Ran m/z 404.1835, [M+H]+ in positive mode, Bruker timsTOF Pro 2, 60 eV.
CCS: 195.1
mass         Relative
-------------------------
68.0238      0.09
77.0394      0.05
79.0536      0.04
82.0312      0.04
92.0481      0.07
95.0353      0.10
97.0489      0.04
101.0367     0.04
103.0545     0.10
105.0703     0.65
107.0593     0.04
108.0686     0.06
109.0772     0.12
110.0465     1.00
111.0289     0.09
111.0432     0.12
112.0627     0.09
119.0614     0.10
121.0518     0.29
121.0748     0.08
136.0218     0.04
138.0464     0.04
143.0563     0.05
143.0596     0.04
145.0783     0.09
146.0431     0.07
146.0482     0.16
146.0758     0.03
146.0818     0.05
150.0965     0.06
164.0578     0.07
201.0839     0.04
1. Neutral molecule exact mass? 403.1757
2. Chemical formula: C21H21N7O2
3. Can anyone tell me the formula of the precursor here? C21H22N7O2+
4. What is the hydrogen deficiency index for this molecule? 15
5. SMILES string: CC(Nc1ccc(NC(=O)CCc2nc(-c3nnc[nH]3)no2)cc1)c1ccccc1
